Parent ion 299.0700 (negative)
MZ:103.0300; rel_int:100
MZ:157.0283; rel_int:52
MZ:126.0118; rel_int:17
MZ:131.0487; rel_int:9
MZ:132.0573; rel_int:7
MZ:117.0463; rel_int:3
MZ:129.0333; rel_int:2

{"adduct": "[M-H]-", "neutral_mass": "300.0778", "candidate_formulas": "C15H13ClN4O (-1.7 ppm), C11H14FN4O3P (-4.9 ppm), C12H14ClFN4O2 (-5.5 ppm); 56 CHNOPSFCl formulas within 10 ppm", "formula": "C15H13ClN4O", "precursor_ion": "C15H12ClN4O-", "smiles": "CN(CC(=O)Nc1cccc(Cl)c1)c1ccc(C#N)nc1", "instrument": "Bruker timsTOF Pro 2", "collision_energy": "40 eV", "ccs": "182.7"}
